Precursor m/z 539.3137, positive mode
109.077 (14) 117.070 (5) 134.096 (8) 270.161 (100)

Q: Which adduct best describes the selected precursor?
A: [2M+H]+
Q: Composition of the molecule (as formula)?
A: C16H19N3O
Q: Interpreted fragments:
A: 270.161 C16H20N3O+, 134.096 C9H12N+, 117.070 C9H9+, 109.077 C6H9N2+
Q: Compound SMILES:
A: Cc1n[nH]c(C)c1CC(=O)N1Cc2ccccc2C1C
Q: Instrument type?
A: Bruker timsTOF Pro 2
Q: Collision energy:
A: stepped 20/40/60 eV
Q: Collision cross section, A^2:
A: 246.9
